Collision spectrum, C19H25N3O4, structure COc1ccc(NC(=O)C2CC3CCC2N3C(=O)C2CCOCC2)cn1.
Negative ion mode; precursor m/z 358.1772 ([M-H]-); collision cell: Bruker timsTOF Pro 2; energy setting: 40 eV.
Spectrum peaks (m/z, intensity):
+++ > 30 %: 108.0329	123.0561	135.0193	246.1253
++ 5–30 %: 122.0606	231.1015	343.1548
CCS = 187.7
